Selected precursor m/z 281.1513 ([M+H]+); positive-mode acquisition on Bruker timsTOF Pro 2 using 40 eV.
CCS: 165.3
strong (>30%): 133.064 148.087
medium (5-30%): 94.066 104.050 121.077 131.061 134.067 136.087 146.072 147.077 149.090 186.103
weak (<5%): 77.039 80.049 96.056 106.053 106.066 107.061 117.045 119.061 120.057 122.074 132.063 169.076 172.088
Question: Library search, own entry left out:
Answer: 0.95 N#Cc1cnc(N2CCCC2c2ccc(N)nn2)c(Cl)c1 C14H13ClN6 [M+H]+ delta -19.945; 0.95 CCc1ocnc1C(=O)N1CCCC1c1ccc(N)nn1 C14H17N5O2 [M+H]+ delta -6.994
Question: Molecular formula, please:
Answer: C15H16N6
Question: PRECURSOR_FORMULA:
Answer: C15H17N6+
Question: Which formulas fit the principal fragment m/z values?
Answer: 186.103 C11H12N3+, 148.087 C8H10N3+, 146.072 C8H8N3+, 136.087 C7H10N3+, 133.064 C7H7N3+, 131.061 C8H7N2+, 121.077 C7H9N2+, 104.050 C7H6N+
Question: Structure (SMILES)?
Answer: Cc1ccnc(N2CCCC2c2ccc(N)nn2)c1C#N
